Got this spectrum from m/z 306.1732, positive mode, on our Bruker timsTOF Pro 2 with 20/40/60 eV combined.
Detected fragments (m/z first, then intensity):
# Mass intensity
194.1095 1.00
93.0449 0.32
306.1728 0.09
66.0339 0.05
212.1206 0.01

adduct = [M+H]+
formula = C15H20FN5O
smiles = n1cncc(CN2CC(F)CC2CN(C)Cc2ccon2)c1
